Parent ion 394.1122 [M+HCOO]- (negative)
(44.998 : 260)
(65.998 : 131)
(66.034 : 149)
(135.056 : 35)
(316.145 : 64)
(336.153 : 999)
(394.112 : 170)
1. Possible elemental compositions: C18H20FNO3S (-2.3 ppm), C11H20FN7OS2 (-4.2 ppm), C13H23F4NOS2 (-4.9 ppm); 40 CHNOPSFCl formulas within 5 ppm
2. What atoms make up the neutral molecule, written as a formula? C18H20FNO3S
3. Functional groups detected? sulfone, alcohol, tertiary amine, benzene ring, aryl fluoride
4. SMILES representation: CS(=O)(=O)c1ccc(C(O)CN2CCc3ccc(F)cc3C2)cc1
5. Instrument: Orbitrap ID-X
6. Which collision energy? merged NCE 20/30/60
